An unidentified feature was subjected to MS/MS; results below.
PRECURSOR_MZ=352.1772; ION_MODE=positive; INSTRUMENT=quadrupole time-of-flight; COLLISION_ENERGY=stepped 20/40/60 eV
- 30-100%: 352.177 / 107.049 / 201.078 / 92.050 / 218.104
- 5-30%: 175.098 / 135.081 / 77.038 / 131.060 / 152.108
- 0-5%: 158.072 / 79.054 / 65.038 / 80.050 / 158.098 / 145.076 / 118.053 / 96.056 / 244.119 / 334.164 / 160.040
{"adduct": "[M+H]+", "formula": "C19H21N5O2", "rdbe": "12", "name": "1-[1-(3-hydroxyphenyl)propan-2-yl]-3-{1-[(pyridin-2-yl)methyl]-1H-pyrazol-3-yl}urea", "smiles": "CC(Cc1cccc(O)c1)NC(=O)Nc1ccn(Cc2ccccn2)n1"}
